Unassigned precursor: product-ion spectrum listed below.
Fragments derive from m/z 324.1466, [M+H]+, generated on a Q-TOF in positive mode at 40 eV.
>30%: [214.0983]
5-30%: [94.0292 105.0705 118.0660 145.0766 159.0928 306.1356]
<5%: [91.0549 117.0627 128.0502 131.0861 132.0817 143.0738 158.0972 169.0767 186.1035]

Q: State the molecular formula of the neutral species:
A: C17H17N5O2
Q: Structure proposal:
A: Cc1ccc(-n2nc(C)c(C(=O)Nc3ncccc3O)n2)c(C)c1
